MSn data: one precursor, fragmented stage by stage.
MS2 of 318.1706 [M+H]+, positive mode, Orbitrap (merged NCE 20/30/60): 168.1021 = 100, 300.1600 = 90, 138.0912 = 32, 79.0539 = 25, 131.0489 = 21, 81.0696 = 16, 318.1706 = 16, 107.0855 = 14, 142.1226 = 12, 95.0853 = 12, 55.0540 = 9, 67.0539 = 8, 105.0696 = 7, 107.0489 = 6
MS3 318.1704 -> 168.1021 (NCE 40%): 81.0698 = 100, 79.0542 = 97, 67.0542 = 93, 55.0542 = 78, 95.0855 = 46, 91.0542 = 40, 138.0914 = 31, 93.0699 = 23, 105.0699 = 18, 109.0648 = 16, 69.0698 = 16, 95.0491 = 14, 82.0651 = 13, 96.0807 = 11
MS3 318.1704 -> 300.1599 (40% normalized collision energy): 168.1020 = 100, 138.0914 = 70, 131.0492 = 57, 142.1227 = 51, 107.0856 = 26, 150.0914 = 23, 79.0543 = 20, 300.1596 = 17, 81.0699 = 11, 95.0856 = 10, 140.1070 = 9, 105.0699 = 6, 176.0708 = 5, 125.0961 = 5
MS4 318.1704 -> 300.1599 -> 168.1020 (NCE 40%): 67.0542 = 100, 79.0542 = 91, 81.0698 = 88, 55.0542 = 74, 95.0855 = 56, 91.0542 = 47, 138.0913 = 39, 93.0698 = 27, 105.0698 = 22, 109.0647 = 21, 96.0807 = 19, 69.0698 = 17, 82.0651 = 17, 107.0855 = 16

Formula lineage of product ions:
C18H24NO4+ -(C9H10O2)-> C9H14NO2+
C18H24NO4+ -(H2O)-> C18H22NO3+ -(C9H8O)-> C9H14NO2+
{"formula": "C18H23NO4", "smiles": "O=C(O)C(CC(=O)N1CCC2(CCOCC2)C1)c1ccccc1"}
